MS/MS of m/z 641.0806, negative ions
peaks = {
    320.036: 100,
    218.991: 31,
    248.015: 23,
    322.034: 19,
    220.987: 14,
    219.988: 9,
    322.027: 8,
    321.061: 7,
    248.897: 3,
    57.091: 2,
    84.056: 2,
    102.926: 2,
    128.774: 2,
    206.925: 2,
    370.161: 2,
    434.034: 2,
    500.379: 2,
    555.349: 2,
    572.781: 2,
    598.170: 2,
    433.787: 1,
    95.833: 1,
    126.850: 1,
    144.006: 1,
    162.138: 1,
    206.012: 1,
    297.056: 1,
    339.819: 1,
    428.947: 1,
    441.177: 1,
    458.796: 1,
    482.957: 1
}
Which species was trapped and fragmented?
[2M-H]-
Formula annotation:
C12H16ClNO5S
Ion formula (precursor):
C24H31Cl2N2O10S2-
Write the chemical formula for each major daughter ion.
320.036 C12H15ClNO5S-; 248.015 C9H11ClNO3S-
Present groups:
carboxylic acid, methoxy, sulfonamide, benzene ring, aryl chloride
Which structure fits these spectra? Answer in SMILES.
COCc1cc(Cl)cc(S(=O)(=O)N(C)C(C)C(=O)O)c1
Instrument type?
Bruker timsTOF Pro 2
Collision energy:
stepped 20/40/60 eV
Collision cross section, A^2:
224.6
